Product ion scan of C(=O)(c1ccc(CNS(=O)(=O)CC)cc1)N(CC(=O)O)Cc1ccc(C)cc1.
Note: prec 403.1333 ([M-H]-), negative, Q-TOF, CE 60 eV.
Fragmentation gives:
**+++ [above 30% of base peak]** 108.0128 [C2H6NO2S-], 79.9812 [H2NO2S-], 78.9735 [HNO2S-]
**++ [5-30%]** 63.9627 [O2S-]
**+ [below 5%]** 61.9705 [NOS-]
CCS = 199.8
